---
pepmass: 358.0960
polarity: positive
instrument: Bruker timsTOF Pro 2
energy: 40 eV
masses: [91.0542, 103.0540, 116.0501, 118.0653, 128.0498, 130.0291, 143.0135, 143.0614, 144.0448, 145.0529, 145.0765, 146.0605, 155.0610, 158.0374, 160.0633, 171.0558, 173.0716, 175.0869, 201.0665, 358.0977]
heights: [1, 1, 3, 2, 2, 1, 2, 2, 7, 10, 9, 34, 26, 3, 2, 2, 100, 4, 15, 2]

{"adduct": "[M+H]+", "neutral_mass": "357.0880", "precursor_ion": "C18H17ClN3O3+", "fragments": "201.0665 C11H9N2O2+; 173.0716 C10H9N2O+; 155.0610 C10H7N2+; 146.0605 C9H8NO+; 145.0765 C9H9N2+", "formula": "C18H16ClN3O3", "rdbe": "12", "groups": "amide, methoxy, benzene ring, aryl chloride", "smiles": "COc1cc(NC(=O)Cc2nn(C)c(=O)c3ccccc23)ccc1Cl"}
